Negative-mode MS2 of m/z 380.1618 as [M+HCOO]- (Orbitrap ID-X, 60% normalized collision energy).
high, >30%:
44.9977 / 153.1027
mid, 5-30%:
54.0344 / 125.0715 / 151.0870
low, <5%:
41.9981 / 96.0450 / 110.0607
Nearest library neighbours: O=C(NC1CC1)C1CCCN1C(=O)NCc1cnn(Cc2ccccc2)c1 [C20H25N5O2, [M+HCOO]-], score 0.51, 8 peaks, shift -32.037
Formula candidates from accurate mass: C13H26F4NO2P (-0.4 ppm), C12H22F5N3O2 (+1.1 ppm), C17H22FN3O3 (-2.8 ppm), C15H22ClN7 (+3.2 ppm), C9H24ClF2N7O2 (-3.6 ppm); 20 CHNOPSFCl formulas within 5 ppm
State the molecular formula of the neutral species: C17H22FN3O3
Proposed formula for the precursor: C18H23FN3O5-
What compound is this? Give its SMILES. C1CCN(C(=O)NCc2ccc(OC)c(F)c2)C1C(=O)NC1CC1
